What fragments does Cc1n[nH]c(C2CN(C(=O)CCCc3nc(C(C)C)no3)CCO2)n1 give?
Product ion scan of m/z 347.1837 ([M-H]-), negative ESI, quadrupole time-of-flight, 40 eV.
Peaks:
MZ | intensity | ion
:--- | :--- | :---
95.050 | 3 | C6H7O-
96.057 | 8 | C4H6N3-
108.057 | 8 | C5H6N3-
122.060 | 6 | C7H8NO-
137.084 | 19 | C6H9N4-
149.083 | 3 | C7H9N4-
167.094 | 100 | C7H11N4O-
CCS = 188.8
